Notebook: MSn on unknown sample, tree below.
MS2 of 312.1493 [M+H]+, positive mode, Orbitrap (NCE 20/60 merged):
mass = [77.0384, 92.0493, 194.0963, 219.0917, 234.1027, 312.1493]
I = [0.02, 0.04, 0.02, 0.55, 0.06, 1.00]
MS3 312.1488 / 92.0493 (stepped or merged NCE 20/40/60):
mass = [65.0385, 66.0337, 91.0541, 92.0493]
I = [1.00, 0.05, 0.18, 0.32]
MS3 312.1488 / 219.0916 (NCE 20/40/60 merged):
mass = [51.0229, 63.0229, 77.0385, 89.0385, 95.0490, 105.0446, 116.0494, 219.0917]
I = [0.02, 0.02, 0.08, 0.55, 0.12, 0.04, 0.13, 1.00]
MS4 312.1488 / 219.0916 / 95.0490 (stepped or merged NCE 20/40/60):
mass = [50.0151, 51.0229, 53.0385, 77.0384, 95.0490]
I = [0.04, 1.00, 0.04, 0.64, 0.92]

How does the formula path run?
C21H18N3+, minus C15H12N2 gives C6H6N+
C21H18N3+, minus C6H7N gives C15H11N2+
formula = C21H17N3
smiles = Cc1ccc2nc(-c3ccccc3)nc(-c3ccc(N)cc3)c2c1
name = 4-(6-methyl-2-phenylquinazolin-4-yl)aniline
